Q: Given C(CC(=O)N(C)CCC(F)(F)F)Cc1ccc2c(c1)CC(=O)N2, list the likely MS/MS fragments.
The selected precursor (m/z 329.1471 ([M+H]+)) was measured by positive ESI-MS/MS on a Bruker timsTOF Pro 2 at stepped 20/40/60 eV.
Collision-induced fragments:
strong (>30%): 90.035 196.095 202.087 329.148
medium (5-30%): 77.020 118.066 128.068 132.081 146.061 146.097 154.048 156.081 160.076 174.092 176.107 184.076 301.152
weak (<5%): 70.065 91.054 204.101
